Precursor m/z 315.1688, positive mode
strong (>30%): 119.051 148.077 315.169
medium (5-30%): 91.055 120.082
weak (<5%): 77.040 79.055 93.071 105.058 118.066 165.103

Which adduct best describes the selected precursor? [M+H]+
State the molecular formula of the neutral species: C16H21F3N2O
What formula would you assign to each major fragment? 165.103 C9H13N2O+, 148.077 C9H10NO+, 119.051 C8H7O+
Resolved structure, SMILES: CNC(=O)c1cccc(CNC2CCCC(C(F)(F)F)C2)c1
Instrument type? Bruker timsTOF Pro 2
CE: stepped 20/40/60 eV
CCS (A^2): 177.1
